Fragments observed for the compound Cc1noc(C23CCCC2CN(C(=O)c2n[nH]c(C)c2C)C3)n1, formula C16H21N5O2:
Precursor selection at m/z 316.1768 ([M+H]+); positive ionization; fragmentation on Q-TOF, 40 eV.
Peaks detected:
- SMALL: 110.0969 [C7H12N+]
- MEDIUM: 194.1292 [C10H16N3O+]
- LARGE: 123.0556 [C6H7N2O+]
